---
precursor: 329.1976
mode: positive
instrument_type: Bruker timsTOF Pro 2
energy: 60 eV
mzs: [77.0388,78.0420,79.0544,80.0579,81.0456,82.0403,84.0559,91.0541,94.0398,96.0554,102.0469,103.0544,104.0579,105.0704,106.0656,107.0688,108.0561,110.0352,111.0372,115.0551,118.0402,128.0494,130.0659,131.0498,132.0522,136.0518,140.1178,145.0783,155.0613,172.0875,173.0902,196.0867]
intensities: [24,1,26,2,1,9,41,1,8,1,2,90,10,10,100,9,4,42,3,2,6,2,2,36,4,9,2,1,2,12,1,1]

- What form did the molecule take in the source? [M+H]+
- State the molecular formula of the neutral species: C18H24N4O2
- Elucidated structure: CC(=O)NC(CC(=O)Nc1ccnn1CC(C)C)c1ccccc1
